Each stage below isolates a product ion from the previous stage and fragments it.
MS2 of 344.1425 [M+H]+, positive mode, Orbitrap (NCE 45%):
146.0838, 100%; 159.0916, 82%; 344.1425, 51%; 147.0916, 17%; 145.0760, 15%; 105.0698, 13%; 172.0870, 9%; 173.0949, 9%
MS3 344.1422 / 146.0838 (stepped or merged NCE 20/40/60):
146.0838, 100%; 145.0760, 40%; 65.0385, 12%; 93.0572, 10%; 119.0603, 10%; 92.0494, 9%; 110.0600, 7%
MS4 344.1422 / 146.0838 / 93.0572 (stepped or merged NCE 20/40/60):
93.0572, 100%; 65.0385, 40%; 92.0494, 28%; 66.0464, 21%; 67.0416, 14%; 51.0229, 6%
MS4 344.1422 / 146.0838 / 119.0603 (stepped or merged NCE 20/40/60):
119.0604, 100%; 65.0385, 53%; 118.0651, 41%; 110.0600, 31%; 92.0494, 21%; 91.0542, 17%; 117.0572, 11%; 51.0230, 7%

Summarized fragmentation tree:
C18H22N3O2S+, minus C9H12NO2S gives C9H10N2+, minus C3H3N gives C6H7N+
C18H22N3O2S+, minus C9H12NO2S gives C9H10N2+, minus C2H3 gives C7H7N2+
Formula: C18H21N3O2S
Smiles: c1cc(C)cc(C)c1S(=O)(=O)NCCc1cn2cccc(C)c2n1
